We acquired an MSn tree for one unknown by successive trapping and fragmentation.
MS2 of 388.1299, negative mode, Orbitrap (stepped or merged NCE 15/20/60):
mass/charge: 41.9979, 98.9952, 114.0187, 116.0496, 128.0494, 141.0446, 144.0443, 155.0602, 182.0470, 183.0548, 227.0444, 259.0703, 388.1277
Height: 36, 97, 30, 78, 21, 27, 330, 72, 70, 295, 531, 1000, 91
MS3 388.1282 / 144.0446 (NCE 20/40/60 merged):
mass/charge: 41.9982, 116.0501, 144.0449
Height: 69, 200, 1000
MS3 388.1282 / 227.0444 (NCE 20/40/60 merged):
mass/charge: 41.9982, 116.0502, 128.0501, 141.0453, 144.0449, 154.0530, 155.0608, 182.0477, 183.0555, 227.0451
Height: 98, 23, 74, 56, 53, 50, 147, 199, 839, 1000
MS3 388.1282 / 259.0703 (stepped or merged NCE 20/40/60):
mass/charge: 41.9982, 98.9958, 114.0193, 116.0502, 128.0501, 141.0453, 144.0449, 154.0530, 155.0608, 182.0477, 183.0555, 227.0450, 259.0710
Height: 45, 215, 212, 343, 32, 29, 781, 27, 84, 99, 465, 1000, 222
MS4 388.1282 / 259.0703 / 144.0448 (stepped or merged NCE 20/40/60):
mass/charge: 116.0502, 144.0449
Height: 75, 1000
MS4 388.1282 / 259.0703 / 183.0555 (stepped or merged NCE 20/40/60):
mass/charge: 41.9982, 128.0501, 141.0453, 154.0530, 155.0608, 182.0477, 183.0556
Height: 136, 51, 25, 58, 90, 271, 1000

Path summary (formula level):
C22H18N3O4-, minus C13H12N2O3 gives C9H6NO-
C22H18N3O4-, minus C10H11NO gives C12H7N2O3-
- What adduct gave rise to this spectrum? [M-H]-
- What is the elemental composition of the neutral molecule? C22H19N3O4
- Write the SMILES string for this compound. COC(=O)C(Cc1c[nH]c2ccccc12)NC(=O)c1cc(=O)[nH]c2ccccc12
